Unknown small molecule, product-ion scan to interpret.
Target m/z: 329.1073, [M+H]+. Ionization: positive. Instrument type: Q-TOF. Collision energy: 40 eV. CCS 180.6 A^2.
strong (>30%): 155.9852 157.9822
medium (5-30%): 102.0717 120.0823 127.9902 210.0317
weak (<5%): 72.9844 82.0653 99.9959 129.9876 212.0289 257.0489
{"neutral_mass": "328.0990", "precursor_ion": "C15H19ClFN2O3+", "fragments": "210.0317 C10H9ClNO2+, 155.9852 C6H3ClNO2+, 127.9902 C5H3ClNO+, 120.0823 C5H11FNO+, 102.0717 C5H9FN+", "formula": "C15H18ClFN2O3", "rdbe": "7", "groups": "amide, alcohol, pyridine, pyrrolidine, aryl chloride", "smiles": "O=C(c1cnc(OCC2CC2)c(Cl)c1)N1CC(F)CC1CO"}
